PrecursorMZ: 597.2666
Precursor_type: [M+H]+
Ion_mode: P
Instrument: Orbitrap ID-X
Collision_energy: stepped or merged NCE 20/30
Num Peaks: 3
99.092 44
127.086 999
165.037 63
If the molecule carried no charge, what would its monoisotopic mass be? 596.2570. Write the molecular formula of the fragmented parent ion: C33H37N6O3S+. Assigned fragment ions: 165.037 C9H9OS+, 127.086 C6H11N2O+, 99.092 C5H11N2+. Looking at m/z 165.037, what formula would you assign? C9H9OS+. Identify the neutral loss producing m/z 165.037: C24H28N6O2. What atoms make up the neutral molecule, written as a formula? C33H36N6O3S. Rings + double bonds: 19. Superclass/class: Benzenoids > Benzene and substituted derivatives > Anilides. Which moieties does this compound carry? amide, lactam, tertiary amine, aniline nitrogen, benzene ring, piperazine, thiophene. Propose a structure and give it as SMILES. CN1CCN(C)C(=O)C1c1ccc(Nc2nc(-c3cccc(NC(=O)c4cc5c(s4)CCCC5)c3C)cn(C)c2=O)cc1.
